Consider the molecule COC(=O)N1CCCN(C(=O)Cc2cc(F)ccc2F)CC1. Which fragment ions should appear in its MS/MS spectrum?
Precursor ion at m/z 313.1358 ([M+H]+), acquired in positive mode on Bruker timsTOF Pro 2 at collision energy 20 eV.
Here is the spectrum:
mz;RelativeIntensity %
127.0356;8.9
127.0869;100.0
159.1132;30.6
281.1100;52.5
313.1360;32.6
CCS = 163.3
